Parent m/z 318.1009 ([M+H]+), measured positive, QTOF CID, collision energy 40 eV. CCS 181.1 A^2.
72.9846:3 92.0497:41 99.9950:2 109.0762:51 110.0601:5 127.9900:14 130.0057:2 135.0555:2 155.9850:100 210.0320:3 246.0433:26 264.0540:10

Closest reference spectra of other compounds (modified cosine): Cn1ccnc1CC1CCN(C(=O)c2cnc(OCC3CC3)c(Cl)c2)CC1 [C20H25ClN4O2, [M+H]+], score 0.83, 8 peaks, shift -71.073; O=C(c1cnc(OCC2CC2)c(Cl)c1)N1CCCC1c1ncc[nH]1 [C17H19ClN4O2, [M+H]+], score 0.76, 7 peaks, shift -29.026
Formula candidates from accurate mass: C16H16ClN3O2 (+1.6 ppm), C11H16FN5O3S (-6.8 ppm), C11H22ClFNO4P (-7.2 ppm); 55 CHNOPSFCl formulas within 10 ppm
Empirical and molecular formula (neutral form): C16H16ClN3O2
Proposed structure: Cc1ccnc(NC(=O)c2cnc(OCC3CC3)c(Cl)c2)c1
